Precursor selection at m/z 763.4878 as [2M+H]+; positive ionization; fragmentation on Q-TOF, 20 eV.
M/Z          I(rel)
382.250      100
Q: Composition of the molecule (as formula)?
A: C23H31N3O2
Q: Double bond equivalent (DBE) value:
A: 10
